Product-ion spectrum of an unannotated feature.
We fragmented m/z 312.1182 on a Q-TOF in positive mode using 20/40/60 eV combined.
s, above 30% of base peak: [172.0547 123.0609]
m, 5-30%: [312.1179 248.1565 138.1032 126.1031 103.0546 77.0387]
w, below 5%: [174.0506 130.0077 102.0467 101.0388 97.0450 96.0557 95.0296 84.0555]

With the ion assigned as [M+H]+, the free molecule has mass 312.1182 - 1.0073 = 311.1109.
Within 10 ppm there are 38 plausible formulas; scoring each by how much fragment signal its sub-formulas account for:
C12H12F3N7 +0.9 ppm, 89%
C14H18FN3O2S +1.8 ppm, 100%
C11H19F2N3O3S -1.9 ppm, 93%
C12H23FNO3PS -3.6 ppm, 93%
The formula C14H18FN3O2S best accounts for the observed fragments, at +1.8 ppm and RDBE 7.
Observed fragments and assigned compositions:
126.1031 C6H12N3+, loss of C8H7FO2S
123.0609 C8H8F+, loss of C6H11N3O2S
103.0546 C8H7+, loss of C6H12FN3O2S
96.0557 C4H6N3+, loss of C10H13FO2S
77.0387 C6H5+, loss of C8H14FN3O2S; phenyl
ID: CCCc1cc(NS(=O)(=O)Cc2ccc(C)c(F)c2)n[nH]1  FORMULA: C14H18FN3O2S
